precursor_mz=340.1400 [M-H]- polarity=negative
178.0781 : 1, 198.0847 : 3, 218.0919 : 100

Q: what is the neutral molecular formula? C15H18F3N5O. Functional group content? amide; piperidine; imidazole; pyrazole; trifluoromethyl. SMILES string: Cn1nccc1CC(=O)N1CCCC(c2ncc(C(F)(F)F)[nH]2)C1. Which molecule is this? 2-(1-methyl-1H-pyrazol-5-yl)-1-{3-[5-(trifluoromethyl)-1H-imidazol-2-yl]piperidin-1-yl}ethan-1-one. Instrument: Bruker timsTOF Pro 2. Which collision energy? 40 eV. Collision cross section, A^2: 186.2.
